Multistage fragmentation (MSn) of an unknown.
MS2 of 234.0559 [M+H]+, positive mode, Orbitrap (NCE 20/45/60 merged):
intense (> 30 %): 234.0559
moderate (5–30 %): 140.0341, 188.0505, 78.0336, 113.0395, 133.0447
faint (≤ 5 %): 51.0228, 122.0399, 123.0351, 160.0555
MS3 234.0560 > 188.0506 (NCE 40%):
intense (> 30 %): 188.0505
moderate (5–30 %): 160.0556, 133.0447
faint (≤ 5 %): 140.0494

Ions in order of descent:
C12H9FNO3+ -(CH2O2)-> C11H7FNO+
Q: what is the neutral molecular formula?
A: C12H8FNO3
Q: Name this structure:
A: 1-(3-fluorophenyl)-6-oxo-1,6-dihydropyridine-3-carboxylic acid
Q: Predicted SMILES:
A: O=C(O)c1ccc(=O)n(-c2cccc(F)c2)c1
